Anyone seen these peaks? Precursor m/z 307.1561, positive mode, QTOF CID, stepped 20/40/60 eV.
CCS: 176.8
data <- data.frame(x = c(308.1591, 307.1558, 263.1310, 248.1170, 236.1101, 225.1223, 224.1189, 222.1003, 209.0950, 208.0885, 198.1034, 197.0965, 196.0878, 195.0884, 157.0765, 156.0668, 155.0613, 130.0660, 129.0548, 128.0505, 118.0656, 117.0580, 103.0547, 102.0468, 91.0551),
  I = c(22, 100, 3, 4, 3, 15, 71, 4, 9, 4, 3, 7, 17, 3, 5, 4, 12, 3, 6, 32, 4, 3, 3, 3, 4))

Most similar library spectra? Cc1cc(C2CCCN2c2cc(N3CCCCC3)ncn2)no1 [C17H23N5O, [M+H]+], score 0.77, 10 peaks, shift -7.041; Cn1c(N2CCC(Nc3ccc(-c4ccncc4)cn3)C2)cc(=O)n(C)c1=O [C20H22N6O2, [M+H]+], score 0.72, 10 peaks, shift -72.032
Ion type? [M+H]+
Which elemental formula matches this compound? C18H18N4O
Write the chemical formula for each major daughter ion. 224.1189 C14H14N3+; 196.0878 C12H10N3+; 157.0765 C10H9N2+; 155.0613 C10H7N2+; 118.0656 C8H8N+
Identify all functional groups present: benzene ring, pyrrolidine
Q: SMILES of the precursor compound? Cc1cc(C2CCCN2c2cncc(-c3ccccc3)n2)no1
